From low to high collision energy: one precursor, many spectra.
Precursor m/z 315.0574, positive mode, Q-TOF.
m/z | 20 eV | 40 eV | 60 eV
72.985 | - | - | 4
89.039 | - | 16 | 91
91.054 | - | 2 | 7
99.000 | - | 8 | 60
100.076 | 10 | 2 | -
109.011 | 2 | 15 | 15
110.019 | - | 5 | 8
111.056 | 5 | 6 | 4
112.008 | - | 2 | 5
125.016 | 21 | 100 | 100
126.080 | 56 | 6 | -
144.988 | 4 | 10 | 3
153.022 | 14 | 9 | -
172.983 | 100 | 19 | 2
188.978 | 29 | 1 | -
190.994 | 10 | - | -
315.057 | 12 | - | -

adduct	[M+H]+
fragments	188.978 C7H6ClO2S+; 172.983 C7H6ClOS+; 144.988 C6H6ClS+; 126.080 C6H10N2O+; 109.011 C6H5S+; 89.039 C7H5+
formula	C13H15ClN2O3S
smiles	CCc1onc(C)c1NS(=O)(=O)c1cc(C)ccc1Cl
name	2-chloro-N-(5-ethyl-3-methyl-1,2-oxazol-4-yl)-5-methylbenzene-1-sulfonamide
